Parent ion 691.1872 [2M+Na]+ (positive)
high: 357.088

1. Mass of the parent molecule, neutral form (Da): 334.0987
2. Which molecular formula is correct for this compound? C16H18N2O4S
3. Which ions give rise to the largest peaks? 357.088 C16H18N2NaO4S+
4. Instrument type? Bruker timsTOF Pro 2
5. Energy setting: 40 eV
6. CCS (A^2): 243.2
